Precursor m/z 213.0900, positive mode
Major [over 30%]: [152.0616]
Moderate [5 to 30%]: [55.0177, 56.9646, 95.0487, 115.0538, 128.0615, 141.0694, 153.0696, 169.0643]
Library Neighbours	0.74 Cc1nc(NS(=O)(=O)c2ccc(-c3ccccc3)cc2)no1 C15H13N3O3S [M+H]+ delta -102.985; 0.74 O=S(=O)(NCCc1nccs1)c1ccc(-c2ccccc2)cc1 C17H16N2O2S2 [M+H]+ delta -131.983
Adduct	[M+H-H2O]+
Neutral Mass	230.0943
Formula	C14H14O3
Fragments	169.0643 C12H9O+; 153.0696 C12H9+; 152.0616 C12H8+; 141.0694 C11H9+; 128.0615 C10H8+; 115.0538 C9H7+; 95.0487 C6H7O+; 55.0177 C3H3O+
Rdbe	8
Np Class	Shikimates and Phenylpropanoids > Styrylpyrones > Kavalactones and derivatives
Smiles	COC1=CC(=O)OC(C=Cc2ccccc2)C1
Name	Kawain
Instrument	Orbitrap ID-X
Collision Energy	NCE 60%
